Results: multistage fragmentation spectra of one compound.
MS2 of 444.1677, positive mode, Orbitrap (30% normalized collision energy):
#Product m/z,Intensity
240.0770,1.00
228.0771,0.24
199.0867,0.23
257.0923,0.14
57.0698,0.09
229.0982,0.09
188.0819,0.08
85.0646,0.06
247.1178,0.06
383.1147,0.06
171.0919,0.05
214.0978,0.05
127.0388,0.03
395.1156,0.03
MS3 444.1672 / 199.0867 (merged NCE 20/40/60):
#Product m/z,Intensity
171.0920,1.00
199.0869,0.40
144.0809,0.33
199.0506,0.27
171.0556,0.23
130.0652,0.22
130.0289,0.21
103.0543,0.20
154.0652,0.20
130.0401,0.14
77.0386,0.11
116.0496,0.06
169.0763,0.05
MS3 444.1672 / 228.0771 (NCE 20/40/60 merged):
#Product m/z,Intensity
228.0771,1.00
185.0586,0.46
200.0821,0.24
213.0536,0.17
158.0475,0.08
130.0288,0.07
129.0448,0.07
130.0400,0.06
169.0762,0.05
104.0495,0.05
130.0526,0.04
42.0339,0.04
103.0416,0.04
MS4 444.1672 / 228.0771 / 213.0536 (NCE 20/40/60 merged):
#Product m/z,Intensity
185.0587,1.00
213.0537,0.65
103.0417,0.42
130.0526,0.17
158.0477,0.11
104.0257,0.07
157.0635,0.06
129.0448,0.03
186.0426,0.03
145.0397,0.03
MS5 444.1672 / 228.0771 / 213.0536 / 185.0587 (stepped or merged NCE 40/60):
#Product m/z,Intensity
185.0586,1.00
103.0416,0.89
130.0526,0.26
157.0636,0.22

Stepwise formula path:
C24H22N5O4+, minus C12H11N3O3 gives C12H11N2O+
C24H22N5O4+, minus C12H12N2O2 gives C12H10N3O2+, minus CH3 gives C11H7N3O2+, minus CO gives C10H7N3O+
adduct	[M+H]+
formula	C24H21N5O4
np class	Alkaloids > Anthranilic acid alkaloids > Quinazoline alkaloids
smiles	CC1NC2N(C1=O)c1ccccc1C21CC2C(=O)N(C)C(O1)c1nc3ccccc3c(=O)n12
name	Cottoquinazoline F
reported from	Aspergillus fischeri
